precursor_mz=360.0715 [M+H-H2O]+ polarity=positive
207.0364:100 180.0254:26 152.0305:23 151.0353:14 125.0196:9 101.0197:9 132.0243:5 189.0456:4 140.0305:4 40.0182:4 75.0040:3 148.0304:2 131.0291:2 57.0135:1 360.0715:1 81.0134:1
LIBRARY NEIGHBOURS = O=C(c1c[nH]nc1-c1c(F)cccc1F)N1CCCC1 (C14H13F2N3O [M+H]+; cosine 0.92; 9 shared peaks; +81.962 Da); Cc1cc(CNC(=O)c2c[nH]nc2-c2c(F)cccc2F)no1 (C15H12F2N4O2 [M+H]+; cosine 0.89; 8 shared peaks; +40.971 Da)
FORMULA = C18H14ClF2N3O2
FRAGMENTS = 207.0364 C10H5F2N2O+; 189.0456 C10H6FN2O+; 40.0182 C2H2N+
SMILES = O=C(NCC(O)c1cccc(Cl)c1)c1cn[nH]c1-c1c(F)cccc1F
INSTRUMENT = Orbitrap ID-X, MSn scans merged into one pseudo-MS2
COLLISION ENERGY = stepped or merged NCE 20/30/40/60
